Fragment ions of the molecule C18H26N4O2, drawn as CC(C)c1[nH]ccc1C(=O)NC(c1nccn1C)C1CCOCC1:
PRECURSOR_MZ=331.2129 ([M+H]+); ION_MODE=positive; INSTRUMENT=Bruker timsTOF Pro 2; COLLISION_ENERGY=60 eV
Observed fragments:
>30%: [149.108 [C9H13N2+], 147.092 [C9H11N2+], 136.076 [C8H10NO+], 121.053, 108.081 [C7H10N+], 93.058 [C6H7N+], 80.050 [C5H6N+]]
5-30%: [179.119 [C10H15N2O+], 161.108 [C10H13N2+], 134.084 [C8H10N2+], 133.077 [C8H9N2+], 96.069 [C5H8N2+], 95.061 [C5H7N2+], 92.050 [C6H6N+], 83.061 [C4H7N2+], 68.050 [C4H6N+]]
Collision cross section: 185.6
